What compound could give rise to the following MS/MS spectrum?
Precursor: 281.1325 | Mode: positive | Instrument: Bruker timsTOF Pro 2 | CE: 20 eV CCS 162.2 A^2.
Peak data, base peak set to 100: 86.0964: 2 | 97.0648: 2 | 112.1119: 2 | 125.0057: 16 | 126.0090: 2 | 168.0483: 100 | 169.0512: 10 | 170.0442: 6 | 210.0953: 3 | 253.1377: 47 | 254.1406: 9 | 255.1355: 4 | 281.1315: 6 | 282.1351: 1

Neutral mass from [M+H]+: 281.1325 - 1.0073 = 280.1252 Da.
Formula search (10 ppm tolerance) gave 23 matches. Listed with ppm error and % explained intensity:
C14H20N2O2S +2.4 ppm, 85%
C9H15F3N6O -2.6 ppm, 77%
C7H17FN8OS +7.9 ppm, 85%
Result: C14H20N2O2S (+2.4 ppm, RDBE 6). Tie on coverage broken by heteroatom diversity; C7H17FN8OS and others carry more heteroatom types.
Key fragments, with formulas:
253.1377 C13H21N2OS+, loss of carbon monoxide (CO)
168.0483 C8H10NOS+, loss of C6H11NO
125.0057 C6H5OS+, loss of C8H16N2O
Fragment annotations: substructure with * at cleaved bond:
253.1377 *NCCN(C(=O)c1ccc(C)s1)C(*)(C)CCC
168.0483 *CCN(*)C(=O)c1ccc(C)s1
125.0057 *C(=O)c1ccc(C)s1
The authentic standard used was 3-methyl-4-(5-methylthiophene-2-carbonyl)-3-propylpiperazin-2-one, C14H20N2O2S, SMILES CCCC1(C)C(=O)NCCN1C(=O)c1ccc(C)s1.
